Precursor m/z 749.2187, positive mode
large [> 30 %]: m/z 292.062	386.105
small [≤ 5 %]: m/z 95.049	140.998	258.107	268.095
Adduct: [2M+Na]+
Neutral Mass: 363.1140
Formula: C18H21NO5S
Rdbe: 9
Groups: amide; sulfone; methoxy; benzene ring; furan
Smiles: O=C(c1ccccc1OC)N(Cc1ccc(C)o1)C1CCS(=O)(=O)C1
Name: N-(1,1-dioxo-1lambda6-thiolan-3-yl)-2-methoxy-N-[(5-methylfuran-2-yl)methyl]benzamide
Instrument: Bruker timsTOF Pro 2
Collision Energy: 60 eV
Ccs: 265.0
